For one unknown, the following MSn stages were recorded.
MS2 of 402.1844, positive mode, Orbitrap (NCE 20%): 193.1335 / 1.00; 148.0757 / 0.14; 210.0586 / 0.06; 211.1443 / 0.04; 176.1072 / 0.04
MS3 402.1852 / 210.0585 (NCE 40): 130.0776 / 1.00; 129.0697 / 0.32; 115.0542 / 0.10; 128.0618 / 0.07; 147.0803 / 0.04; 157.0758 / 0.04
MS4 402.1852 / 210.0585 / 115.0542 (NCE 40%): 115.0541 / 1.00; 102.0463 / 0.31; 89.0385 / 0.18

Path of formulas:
C21H28N3O3S+, minus C11H16N2O gives C10H12NO2S+, minus CH5NO2S gives C9H7+
What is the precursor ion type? [M+H]+. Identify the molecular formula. C21H27N3O3S. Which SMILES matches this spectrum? CN(C)C(=O)c1cccc(CCNC2CCCc3ccc(S(N)(=O)=O)cc32)c1.
